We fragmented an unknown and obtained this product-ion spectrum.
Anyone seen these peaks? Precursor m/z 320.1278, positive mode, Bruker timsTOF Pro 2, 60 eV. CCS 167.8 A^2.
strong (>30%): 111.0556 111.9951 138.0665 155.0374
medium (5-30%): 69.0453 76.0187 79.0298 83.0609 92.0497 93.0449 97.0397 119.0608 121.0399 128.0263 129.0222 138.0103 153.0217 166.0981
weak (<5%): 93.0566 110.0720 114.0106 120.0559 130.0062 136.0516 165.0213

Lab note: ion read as [M+H]+, so M = 320.1278 - 1.0073 = 319.1205 Da.
Accurate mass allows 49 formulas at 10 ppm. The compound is C15H18ClN5O (+1.7 ppm, 9 rings plus double bonds).
Assigned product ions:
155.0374 C7H8ClN2+, loss of C8H11N3O
138.0665 C6H8N3O+, loss of C9H11ClN2
129.0222 C5H6ClN2+, loss of C10H13N3O
119.0608 C7H7N2+, loss of C8H12ClN3O
111.9951 C5H3ClN+, loss of C10H16N4O
111.0556 C5H7N2O+, loss of C10H12ClN3
93.0449 C5H5N2+, loss of C10H14ClN3O
83.0609 C4H7N2+, loss of C11H12ClN3O
76.0187 C5H2N+, loss of C10H17ClN4O
Structural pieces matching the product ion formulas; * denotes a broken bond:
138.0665 *N(*)c1nccn(CC)c1=O
129.0222 *N(*)c1ccc(Cl)cn1
111.9951 *c1ccc(Cl)cn1
111.0556 *Cn1ccnc(*)c1=O
Structure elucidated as c1(=O)c(N2CCN(c3ccc(Cl)cn3)CC2)nccn1CC; its formula is C15H18ClN5O.
